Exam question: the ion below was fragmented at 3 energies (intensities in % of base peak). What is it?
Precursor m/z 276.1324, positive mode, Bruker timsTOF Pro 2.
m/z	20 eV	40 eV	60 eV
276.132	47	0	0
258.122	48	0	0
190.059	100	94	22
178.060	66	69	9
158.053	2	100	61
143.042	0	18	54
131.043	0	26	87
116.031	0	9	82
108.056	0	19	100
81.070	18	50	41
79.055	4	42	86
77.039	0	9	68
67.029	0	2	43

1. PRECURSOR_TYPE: [M+H]+
2. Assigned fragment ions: 258.122 C12H15F3N3+; 190.059 C7H7F3N3+; 178.060 C6H7F3N3+; 81.070 C6H9+; 79.055 C6H7+; 77.039 C6H5+
3. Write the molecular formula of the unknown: C12H16F3N3O
4. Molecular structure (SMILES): FC(F)(F)c1cc(C)nc(NCC2(CO)CCC2)n1
5. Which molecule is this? [1-({[4-methyl-6-(trifluoromethyl)pyrimidin-2-yl]amino}methyl)cyclobutyl]methanol
